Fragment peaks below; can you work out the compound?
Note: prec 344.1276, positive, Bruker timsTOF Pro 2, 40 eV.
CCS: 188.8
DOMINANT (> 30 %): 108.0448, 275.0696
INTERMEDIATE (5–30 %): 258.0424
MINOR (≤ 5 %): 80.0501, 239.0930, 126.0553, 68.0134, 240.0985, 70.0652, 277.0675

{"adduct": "[M+H]+", "formula": "C17H18ClN5O", "name": "5-chloro-4-methyl-2-({[4-(pyrrolidin-3-yloxy)pyridin-2-yl]methyl}amino)pyridine-3-carbonitrile", "smiles": "Cc1c(Cl)cnc(NCc2cc(OC3CCNC3)ccn2)c1C#N"}
